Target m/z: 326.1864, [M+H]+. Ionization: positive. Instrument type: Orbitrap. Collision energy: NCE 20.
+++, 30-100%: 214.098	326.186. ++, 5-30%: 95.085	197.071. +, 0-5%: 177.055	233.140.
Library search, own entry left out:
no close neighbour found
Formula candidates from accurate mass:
C19H23N3O2 (+0.3 ppm), C12H23N9S (-1.8 ppm), C13H29Cl2N5 (-2.7 ppm), C14H23F4N3O (+4.3 ppm); 13 CHNOPSFCl formulas within 5 ppm
Molecular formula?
C19H23N3O2
Main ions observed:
214.098 C12H12N3O+; 197.071 C12H9N2O+; 95.085 C7H11+
Structural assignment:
OCC1CCC(NC(=O)c2cnc(-c3ccccc3)nc2C)CC1
